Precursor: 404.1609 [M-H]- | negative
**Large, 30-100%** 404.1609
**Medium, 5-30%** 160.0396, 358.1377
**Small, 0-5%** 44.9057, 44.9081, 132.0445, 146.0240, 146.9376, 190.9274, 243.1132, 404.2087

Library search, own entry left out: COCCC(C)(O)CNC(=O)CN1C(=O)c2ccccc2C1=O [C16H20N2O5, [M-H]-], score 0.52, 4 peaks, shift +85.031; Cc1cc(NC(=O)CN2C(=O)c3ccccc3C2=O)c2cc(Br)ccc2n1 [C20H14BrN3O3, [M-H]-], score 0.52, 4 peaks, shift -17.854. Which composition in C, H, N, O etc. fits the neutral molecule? C23H23N3O4. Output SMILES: CC(C)CN1C(=O)CCc2cc(NC(=O)CN3C(=O)c4ccccc4C3=O)ccc21. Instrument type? Orbitrap ID-X. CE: NCE 20.
